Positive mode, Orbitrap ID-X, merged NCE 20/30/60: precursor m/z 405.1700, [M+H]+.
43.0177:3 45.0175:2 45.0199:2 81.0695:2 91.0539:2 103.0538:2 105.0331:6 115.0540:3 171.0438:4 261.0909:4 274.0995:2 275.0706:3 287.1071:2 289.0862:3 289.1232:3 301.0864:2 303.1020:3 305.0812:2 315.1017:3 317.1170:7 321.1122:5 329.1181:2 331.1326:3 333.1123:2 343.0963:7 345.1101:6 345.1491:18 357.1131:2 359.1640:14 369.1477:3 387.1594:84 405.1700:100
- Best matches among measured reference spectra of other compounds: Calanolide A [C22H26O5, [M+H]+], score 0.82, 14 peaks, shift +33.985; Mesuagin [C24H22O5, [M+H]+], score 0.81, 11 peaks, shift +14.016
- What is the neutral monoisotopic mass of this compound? 404.1624
- Possible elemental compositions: C25H24O5 (+0.9 ppm), C11H18F6N10 (+1.8 ppm), C16H29N4O4PS (-4.9 ppm); 72 CHNOPSFCl formulas within 5 ppm
- Candidate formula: C25H24O5
- What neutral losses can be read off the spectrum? H2O (water) to 387.1594
- Any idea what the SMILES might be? CCC(C)C(=O)c1c2c(c3oc(=O)cc(-c4ccccc4)c3c1O)C=CC(C)(C)O2
- Putative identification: MAB5
- Family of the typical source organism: Calophyllaceae
